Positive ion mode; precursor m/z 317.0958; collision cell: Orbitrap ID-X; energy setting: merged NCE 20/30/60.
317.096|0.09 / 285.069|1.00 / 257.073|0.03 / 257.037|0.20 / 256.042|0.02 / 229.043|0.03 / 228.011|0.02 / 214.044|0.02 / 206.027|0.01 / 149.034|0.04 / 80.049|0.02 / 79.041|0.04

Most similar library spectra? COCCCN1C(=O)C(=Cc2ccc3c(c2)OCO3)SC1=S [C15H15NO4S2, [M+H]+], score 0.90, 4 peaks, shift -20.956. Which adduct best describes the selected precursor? [M+H]+. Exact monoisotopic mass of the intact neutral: 316.0882. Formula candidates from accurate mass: C14H10F2N6O (+0.3 ppm), C16H16N2O3S (+1.1 ppm), C15H18ClFO4 (+2.4 ppm), C11H17ClN6OS (+3.8 ppm), C17H9FN6 (+4.0 ppm); 34 CHNOPSFCl formulas within 5 ppm. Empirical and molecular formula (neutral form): C16H16N2O3S. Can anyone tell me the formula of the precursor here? C16H17N2O3S+. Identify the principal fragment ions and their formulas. 285.069 C15H13N2O2S+, 257.037 C13H9N2O2S+, 79.041 C5H5N+. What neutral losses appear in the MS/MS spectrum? CH4O (methanol) to 285.069. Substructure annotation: ester, amide, methoxy, pyridine, thiophene. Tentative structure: COC(=O)c1c(NC(=O)c2ccncc2)sc2c1CCCC2.
